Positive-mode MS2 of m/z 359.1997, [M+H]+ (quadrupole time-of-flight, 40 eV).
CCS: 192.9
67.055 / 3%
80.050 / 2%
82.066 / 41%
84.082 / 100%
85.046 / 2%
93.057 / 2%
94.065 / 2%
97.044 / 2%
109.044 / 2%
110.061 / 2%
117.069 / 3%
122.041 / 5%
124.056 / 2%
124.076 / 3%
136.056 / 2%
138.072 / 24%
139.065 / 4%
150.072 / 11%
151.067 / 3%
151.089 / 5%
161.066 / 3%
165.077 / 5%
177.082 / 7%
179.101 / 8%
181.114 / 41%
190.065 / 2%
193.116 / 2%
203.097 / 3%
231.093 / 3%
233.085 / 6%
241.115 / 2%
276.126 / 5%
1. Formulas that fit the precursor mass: C17H30N2O4S (-0.6 ppm), C18H23FN6O (+1.9 ppm), C12H28ClFN6O3 (+8.0 ppm); 52 CHNOPSFCl formulas within 10 ppm
2. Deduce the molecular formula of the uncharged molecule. C18H23FN6O
3. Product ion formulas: 181.114 C10H14FN2+, 84.082 C5H10N+, 82.066 C5H8N+
4. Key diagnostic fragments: 84.082 = tetrahydropyridinium (piperidine type)
5. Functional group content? amide; secondary amine; aniline nitrogen; benzene ring; piperidine; piperazine; aryl fluoride
6. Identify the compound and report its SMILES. C1CC(n2cc(C(=O)N3CCN(c4ccc(F)cc4)CC3)nn2)CCN1
7. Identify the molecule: 1-(4-fluorophenyl)-4-[1-(piperidin-4-yl)-1H-1,2,3-triazole-4-carbonyl]piperazine
